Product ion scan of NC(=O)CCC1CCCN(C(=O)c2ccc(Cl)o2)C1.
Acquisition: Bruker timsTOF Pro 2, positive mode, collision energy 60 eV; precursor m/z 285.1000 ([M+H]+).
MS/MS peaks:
#Mass,int,Annotation
72.9844,0.23,C3H2Cl+
100.9794,0.08,C4H2ClO+
128.9741,1.00,C5H2ClO2+
Collision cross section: 159.8
